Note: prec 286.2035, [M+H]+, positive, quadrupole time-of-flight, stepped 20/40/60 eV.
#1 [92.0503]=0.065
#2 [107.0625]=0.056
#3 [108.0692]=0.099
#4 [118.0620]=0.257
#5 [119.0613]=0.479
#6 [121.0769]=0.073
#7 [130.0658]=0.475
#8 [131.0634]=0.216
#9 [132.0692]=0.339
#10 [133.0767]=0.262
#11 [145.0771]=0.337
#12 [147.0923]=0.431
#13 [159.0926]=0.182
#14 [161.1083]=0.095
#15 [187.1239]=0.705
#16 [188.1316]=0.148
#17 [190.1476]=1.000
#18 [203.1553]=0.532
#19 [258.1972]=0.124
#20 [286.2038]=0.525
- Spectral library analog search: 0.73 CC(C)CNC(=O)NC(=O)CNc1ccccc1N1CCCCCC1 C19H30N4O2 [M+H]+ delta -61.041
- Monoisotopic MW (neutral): 285.1953
- Which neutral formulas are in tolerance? C16H23N5 (+3.1 ppm), C15H28ClN3 (-3.3 ppm), C10H25F2N5O2 (-4.9 ppm), C15H27NO4 (+7.8 ppm), C13H27N5S (-8.7 ppm); 6 CHNOPSFCl formulas within 10 ppm
- What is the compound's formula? C16H23N5
- PRECURSOR_FORMULA: C16H24N5+
- Report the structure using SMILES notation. Cn1nncc1CNc1ccccc1N1CCCCCC1
